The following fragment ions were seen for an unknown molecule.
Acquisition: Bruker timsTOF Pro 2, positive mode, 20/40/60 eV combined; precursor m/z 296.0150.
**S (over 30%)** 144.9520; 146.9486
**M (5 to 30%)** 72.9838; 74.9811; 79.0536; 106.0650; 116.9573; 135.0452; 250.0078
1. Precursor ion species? [M+H]+
2. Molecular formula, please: C13H10ClNO3S
3. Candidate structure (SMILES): Clc1ccc(C(=O)NC(C(=O)O)c2ccccc2)s1
